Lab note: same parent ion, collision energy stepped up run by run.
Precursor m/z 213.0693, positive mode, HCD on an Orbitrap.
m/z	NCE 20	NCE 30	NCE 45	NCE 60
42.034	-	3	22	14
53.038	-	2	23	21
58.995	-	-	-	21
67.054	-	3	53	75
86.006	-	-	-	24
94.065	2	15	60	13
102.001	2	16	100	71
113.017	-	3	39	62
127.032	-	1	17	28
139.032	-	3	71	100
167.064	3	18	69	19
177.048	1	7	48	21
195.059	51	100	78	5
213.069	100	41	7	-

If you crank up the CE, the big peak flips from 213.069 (C9H13N2O2S+) to 139.032 (C6H7N2S+).
ADDUCT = [M+H]+
FRAGMENTS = 195.059 C9H11N2OS+; 177.048 C9H9N2S+; 167.064 C8H11N2S+; 139.032 C6H7N2S+; 127.032 C5H7N2S+; 113.017 C4H5N2S+; 94.065 C6H8N+; 86.006 C3H4NS+
FORMULA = C9H12N2O2S
SMILES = O=C(O)C1CCCN(c2nccs2)C1
